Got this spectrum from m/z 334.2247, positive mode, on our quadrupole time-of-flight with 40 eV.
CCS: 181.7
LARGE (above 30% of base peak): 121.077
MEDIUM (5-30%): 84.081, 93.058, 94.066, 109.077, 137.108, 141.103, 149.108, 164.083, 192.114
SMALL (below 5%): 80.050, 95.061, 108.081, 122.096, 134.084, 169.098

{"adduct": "[M+H]+", "formula": "C17H27N5O2", "smiles": "CNC(=O)C1(C)CCN(C(=O)NCc2c(C3CCC3)cnn2C)C1"}
